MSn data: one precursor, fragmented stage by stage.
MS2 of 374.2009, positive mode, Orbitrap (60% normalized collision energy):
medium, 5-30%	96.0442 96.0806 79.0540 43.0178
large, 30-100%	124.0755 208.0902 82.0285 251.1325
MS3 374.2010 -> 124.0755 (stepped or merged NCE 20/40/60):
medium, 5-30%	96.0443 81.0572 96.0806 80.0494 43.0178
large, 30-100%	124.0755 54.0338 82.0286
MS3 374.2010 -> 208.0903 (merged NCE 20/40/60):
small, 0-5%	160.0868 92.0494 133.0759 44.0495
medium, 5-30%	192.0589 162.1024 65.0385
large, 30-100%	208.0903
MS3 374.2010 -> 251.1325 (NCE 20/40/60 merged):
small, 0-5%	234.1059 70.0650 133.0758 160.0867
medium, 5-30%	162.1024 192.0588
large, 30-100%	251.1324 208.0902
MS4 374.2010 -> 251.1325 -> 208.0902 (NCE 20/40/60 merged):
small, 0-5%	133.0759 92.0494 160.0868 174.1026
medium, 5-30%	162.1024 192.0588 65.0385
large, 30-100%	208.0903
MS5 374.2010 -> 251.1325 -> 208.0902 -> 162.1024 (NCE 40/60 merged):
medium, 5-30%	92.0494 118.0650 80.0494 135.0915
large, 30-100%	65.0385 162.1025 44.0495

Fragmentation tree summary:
C19H28N5OS+ -(C12H18N4S)-> C7H10NO+
C19H28N5OS+ -(C9H14N2O)-> C10H14N3S+
C19H28N5OS+ -(C7H9NO)-> C12H19N4S+ -(C2H5N)-> C10H14N3S+ -(CH2S)-> C9H12N3+
ADDUCT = [M+H]+
FORMULA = C19H27N5OS
SMILES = CSc1nc(C2CC2)cc(N2CCN(Cc3ncoc3C(C)C)CC2)n1
